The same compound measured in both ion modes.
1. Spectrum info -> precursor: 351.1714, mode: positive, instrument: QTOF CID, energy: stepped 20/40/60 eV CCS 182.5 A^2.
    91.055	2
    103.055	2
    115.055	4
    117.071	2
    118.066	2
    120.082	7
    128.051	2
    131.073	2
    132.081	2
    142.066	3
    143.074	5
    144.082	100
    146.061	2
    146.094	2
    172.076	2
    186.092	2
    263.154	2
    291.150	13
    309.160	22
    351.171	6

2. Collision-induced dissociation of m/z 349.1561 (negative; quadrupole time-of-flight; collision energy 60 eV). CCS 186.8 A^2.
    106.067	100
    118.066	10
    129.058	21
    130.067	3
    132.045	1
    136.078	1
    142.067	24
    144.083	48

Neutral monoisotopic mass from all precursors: 350.1641 from 351.1714 as [M+H]+; 350.1634 from 349.1561 as [M-H]-.
What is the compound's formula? C21H22N2O3. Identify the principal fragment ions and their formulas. from the [M+H]+ precursor, 309.160 C19H21N2O2+, 291.150 C19H19N2O+, 144.082 C10H10N+, 143.074 C10H9N+, 120.082 C8H10N+. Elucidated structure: N(C(=O)Cc1c[nH]c2cccc(C)c12)c1cccc(CCOC(C)=O)c1.
